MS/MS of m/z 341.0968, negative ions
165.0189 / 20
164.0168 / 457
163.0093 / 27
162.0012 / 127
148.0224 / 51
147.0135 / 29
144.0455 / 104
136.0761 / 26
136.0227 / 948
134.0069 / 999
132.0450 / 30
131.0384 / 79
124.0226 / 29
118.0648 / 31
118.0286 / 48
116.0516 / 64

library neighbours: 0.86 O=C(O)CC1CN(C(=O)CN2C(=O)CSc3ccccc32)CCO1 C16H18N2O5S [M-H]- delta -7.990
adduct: [M-H]-
neutral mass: 342.1038
formula: C18H18N2O3S
smiles: O=C(CN1C(=O)CSc2ccccc21)Nc1ccc(CCO)cc1
instrument: Bruker timsTOF Pro 2
collision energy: 60 eV
ccs: 186.4
